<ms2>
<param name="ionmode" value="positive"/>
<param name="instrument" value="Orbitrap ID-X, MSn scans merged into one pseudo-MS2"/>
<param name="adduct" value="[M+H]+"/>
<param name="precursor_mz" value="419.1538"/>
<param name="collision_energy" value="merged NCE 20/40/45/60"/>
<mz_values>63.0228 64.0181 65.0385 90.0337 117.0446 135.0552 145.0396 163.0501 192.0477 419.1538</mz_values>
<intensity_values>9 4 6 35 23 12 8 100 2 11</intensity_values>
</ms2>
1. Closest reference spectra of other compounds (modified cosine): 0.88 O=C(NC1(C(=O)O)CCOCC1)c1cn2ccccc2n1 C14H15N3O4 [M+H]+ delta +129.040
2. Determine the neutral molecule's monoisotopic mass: 418.1463
3. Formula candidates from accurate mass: C23H22N4O2S (+0.4 ppm), C19H27FO7S (+0.9 ppm), C10H24ClF5N8S (+2.8 ppm), C16H25ClFN6O2P (+3.8 ppm), C14H22N6O9 (+4.1 ppm); 90 CHNOPSFCl formulas within 5 ppm
4. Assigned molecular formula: C23H22N4O2S
5. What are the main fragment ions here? 145.0396 C8H5N2O+; 117.0446 C7H5N2+; 90.0337 C6H4N+; 65.0385 C5H5+; 64.0181 C4H2N+; 63.0228 C5H3+
6. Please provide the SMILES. COc1ccccc1-c1csc(C2CCN(C(=O)c3cn4ccccc4n3)CC2)n1
